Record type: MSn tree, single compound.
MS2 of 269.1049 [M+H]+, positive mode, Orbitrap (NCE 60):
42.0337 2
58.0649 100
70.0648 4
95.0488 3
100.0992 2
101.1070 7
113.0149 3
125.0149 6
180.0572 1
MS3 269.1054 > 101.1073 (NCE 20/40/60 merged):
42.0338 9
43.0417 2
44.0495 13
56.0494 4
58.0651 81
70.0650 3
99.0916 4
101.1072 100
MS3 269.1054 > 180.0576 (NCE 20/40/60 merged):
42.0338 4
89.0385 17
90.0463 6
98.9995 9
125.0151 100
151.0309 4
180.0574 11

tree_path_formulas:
C13H18ClN2O2+ -(C8H5ClO2)-> C5H13N2+
C13H18ClN2O2+ -(C3H7NO2)-> C10H11ClN+
Formula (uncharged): C13H17ClN2O2
Proposed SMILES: CN1CCN(C(C(=O)O)c2cccc(Cl)c2)CC1
